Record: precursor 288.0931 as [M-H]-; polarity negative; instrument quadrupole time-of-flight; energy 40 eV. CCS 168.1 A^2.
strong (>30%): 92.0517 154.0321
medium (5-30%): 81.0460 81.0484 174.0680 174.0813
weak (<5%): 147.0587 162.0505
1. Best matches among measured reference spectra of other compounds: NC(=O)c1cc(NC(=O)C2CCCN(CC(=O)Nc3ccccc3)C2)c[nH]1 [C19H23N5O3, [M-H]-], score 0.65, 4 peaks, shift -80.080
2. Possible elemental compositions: C13H15N5OS (+2.2 ppm), C7H15ClF3N7 (-8.9 ppm), C13H12FN5O2 (+9.9 ppm); 34 CHNOPSFCl formulas within 10 ppm
3. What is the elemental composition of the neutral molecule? C13H15N5OS
4. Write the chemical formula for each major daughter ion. 92.0517 C6H6N-
5. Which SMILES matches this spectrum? C=CCn1c(N)nnc1SCC(=O)Nc1ccccc1
